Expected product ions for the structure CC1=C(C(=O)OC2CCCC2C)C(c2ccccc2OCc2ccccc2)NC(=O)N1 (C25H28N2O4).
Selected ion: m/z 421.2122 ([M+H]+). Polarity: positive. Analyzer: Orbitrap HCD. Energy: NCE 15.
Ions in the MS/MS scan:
91.0538:40[C7H7+] 155.0446:68[C6H7N2O3+] 188.0703:17[C11H10NO2+] 189.0544:52[C11H9O3+] 237.1235:31[C12H17N2O3+] 271.1327:100[C17H19O3+] 279.1018:43[C18H15O3+] 421.2131:22[C25H29N2O4+]
